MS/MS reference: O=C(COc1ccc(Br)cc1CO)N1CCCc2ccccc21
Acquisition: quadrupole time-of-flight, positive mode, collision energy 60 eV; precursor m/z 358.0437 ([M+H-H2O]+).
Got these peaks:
m/z, Relative
118.0656, 1.000
91.0544, 0.256
130.0657, 0.227
131.0734, 0.177
146.0969, 0.137
117.0577, 0.098
144.0811, 0.070
78.0465, 0.051
90.0464, 0.051
146.0604, 0.039
168.9653, 0.039
CCS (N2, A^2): 174.5
